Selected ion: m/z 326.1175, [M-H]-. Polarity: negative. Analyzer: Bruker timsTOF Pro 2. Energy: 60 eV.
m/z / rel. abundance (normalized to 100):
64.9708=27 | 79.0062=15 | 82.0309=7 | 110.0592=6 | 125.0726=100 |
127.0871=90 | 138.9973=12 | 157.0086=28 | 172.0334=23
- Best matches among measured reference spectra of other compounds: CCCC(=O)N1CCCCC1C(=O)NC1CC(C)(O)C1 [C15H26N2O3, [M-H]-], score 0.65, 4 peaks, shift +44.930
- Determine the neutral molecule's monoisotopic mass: 327.1253
- Give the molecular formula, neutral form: C14H21N3O4S
- What's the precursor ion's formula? C14H20N3O4S-
- What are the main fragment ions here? 157.0086 C5H5N2O2S-, 127.0871 C6H11N2O-, 125.0726 C6H9N2O-
- Substructures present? lactam, sulfonamide, pyrrolidine, furan
- Substance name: 2-(furan-2-yl)-N-(1-methyl-6-oxopiperidin-3-yl)pyrrolidine-1-sulfonamide
- Structure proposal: S(=O)(=O)(NC1CCC(=O)N(C)C1)N1CCCC1c1ccco1
